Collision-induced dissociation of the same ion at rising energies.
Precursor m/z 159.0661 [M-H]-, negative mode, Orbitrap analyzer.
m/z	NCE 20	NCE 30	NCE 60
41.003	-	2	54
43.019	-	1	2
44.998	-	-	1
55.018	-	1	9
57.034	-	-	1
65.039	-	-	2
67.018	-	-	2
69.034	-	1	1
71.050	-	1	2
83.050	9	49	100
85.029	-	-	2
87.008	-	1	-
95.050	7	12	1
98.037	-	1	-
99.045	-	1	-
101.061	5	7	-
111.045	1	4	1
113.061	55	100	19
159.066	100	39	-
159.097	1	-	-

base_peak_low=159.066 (C7H11O4-); base_peak_high=83.050 (C5H7O-)
1. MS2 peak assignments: 113.061 C6H9O2-; 95.050 C6H7O-; 83.050 C5H7O-; 41.003 C2HO-
2. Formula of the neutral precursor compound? C7H12O4
3. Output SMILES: CC(O)(C(=O)O)C1CCOC1
